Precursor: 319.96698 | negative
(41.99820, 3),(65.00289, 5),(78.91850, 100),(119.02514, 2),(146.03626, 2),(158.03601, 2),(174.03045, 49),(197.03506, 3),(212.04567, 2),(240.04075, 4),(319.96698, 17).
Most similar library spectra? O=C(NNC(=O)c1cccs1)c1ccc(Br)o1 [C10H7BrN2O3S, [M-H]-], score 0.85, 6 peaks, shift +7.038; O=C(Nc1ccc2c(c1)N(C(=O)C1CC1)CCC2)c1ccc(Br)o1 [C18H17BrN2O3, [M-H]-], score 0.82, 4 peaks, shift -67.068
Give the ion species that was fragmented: [M-H]-
Monoisotopic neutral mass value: 320.9749
Neutral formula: C12H8BrN3O3
What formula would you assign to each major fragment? 240.04075 C12H6N3O3-, 174.03045 C8H4N3O2-, 78.91850 Br-, 65.00289 C4HO-, 41.99820 CNO-
Annotated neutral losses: BrH (hydrogen bromide) to 240.04075
IHD? 10
Which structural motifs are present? amide; benzene ring; furan; imidazole; aryl bromide
Best-matching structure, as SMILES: O=C(Nc1ccc2[nH]c(=O)[nH]c2c1)c1ccc(Br)o1
Which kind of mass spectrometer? Orbitrap ID-X
Energy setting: NCE 20/30/60 merged
